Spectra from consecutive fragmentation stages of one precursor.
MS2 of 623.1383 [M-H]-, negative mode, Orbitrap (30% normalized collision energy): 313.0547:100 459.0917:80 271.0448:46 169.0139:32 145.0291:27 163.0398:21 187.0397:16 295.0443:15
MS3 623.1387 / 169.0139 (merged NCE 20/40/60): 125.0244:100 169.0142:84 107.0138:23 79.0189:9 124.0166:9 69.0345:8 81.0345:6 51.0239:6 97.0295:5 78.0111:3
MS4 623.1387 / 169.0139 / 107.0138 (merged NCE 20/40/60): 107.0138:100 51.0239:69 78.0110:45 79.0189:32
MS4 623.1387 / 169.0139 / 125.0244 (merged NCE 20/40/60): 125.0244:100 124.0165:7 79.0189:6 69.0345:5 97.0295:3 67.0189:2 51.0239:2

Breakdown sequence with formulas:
C31H27O14-, minus C24H22O9 gives C7H5O5-, minus CH2O3 gives C6H3O2-
C31H27O14-, minus C24H22O9 gives C7H5O5-, minus CO2 gives C6H5O3-
Q: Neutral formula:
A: C31H28O14
Q: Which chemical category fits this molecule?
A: Phenylpropanoids and polyketides / Tannins
Q: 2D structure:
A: O=C(C=Cc1ccc(O)cc1)OCC1OC(OC(=O)c2cc(O)c(O)c(O)c2)C(OC(=O)C=Cc2ccc(O)cc2)C(O)C1O
